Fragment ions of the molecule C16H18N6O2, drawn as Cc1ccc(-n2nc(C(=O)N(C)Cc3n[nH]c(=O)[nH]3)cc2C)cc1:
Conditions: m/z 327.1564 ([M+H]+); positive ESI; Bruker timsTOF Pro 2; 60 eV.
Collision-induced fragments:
|m/z|I(rel)|
|---|---|
|77.039|9|
|91.055|6|
|103.055|22|
|128.050|5|
|129.058|6|
|130.066|18|
|144.081|10|
|155.061|100|
|156.068|88|
|169.076|6|
|170.083|4|
|199.087|29|
